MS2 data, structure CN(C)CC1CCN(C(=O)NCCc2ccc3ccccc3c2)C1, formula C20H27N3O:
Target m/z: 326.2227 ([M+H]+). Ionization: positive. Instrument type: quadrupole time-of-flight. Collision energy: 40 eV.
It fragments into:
strong (>30%): 84.0812 [C5H10N+] 155.1187 [C8H15N2O+]
medium (5-30%): 112.0765 [C6H10NO+] 129.1393 [C7H17N2+] 155.0861 [C12H11+]
weak (<5%): 83.0497 [C5H7O+] 153.0707 [C12H9+]
Ion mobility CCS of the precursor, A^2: 170.7
